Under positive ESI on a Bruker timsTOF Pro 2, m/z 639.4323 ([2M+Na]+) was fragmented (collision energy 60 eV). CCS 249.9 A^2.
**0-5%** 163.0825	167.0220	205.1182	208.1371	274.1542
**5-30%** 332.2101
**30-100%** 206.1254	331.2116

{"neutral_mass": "308.2212", "formula": "C16H28N4O2", "smiles": "C=CCNC(=O)NC1CCN(C(=O)NC2CCCCC2)CC1"}
